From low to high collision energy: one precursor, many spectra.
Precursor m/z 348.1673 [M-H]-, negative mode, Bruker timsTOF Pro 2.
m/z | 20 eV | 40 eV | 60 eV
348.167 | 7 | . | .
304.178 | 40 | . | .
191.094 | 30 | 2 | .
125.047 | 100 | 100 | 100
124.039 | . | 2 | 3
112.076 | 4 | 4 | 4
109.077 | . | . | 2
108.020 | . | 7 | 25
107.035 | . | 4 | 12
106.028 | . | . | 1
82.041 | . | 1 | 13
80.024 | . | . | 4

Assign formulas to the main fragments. 304.178 C15H22N5O2-, 191.094 C9H11N4O-, 125.047 C4H5N4O-, 108.020 C4H2N3O-, 82.041 C3H4N3-
Composition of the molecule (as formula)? C16H23N5O4
Compound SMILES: CC1(C)CC1(C(=O)O)C(=O)N1CCC(n2cnc(C(N)=O)c2N)CC1
What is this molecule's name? 1-[4-(5-amino-4-carbamoyl-1H-imidazol-1-yl)piperidine-1-carbonyl]-2,2-dimethylcyclopropane-1-carboxylic acid
